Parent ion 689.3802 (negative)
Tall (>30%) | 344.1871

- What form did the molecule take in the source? [2M-H]-
- State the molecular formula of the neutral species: C20H27NO4
- Which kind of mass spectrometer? Bruker timsTOF Pro 2
- Collision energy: 20 eV
- Collision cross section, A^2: 257.6
